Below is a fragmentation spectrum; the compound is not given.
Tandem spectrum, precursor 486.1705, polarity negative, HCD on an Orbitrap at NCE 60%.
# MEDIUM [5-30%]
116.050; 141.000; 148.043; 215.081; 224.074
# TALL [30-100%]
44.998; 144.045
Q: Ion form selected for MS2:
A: [M+HCOO]-
Q: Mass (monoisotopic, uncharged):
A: 441.1722
Q: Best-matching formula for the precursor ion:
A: C24H28N3O6S-
Q: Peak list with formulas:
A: 116.050 C8H6N-
Q: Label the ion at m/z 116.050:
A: C8H6N-
Q: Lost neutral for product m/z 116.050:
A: C16H22N2O6S
Q: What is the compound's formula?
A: C23H27N3O4S
Q: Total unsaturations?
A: 12
Q: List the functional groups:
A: amide, sulfonamide, benzene ring, piperidine
Q: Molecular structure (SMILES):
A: c1cc(S(=O)(=O)N2CCCCC2)ccc1C(=O)N1c2ccccc2CC1C(=O)NCC
